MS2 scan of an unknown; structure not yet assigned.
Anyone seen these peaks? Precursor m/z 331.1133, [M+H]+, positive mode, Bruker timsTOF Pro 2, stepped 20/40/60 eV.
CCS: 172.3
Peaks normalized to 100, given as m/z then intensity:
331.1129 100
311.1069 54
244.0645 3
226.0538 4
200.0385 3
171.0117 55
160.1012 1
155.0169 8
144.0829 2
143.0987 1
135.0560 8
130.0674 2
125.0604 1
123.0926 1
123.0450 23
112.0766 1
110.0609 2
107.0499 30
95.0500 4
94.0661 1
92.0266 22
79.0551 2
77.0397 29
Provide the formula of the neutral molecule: C14H19FN2O4S. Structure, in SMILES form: COc1ccc(S(=O)(=O)N2CC(NC(=O)C(C)(C)F)C2)cc1. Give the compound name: 2-fluoro-N-[1-(4-methoxybenzenesulfonyl)azetidin-3-yl]-2-methylpropanamide.
